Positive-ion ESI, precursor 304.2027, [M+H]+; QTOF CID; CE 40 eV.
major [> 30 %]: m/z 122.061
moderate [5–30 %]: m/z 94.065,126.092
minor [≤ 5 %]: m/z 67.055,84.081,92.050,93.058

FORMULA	C17H25N3O2
SMILES	N1(Cc2ccc(OC)nc2)CCCC1CN(C(C)=O)C1CC1
